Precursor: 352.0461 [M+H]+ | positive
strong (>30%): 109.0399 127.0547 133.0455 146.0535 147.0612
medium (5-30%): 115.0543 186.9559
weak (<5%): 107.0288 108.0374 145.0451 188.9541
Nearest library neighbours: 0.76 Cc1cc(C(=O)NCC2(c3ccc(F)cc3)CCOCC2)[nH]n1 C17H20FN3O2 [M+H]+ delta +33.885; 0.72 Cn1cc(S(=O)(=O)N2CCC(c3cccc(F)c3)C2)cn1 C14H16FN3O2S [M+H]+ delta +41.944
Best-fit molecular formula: C15H15BrFN3O
Write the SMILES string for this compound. Cc1cc(C(=O)NC2CC(c3ccc(F)c(Br)c3)C2)[nH]n1
Instrument: Bruker timsTOF Pro 2
CE: 60 eV
Collision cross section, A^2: 180.9
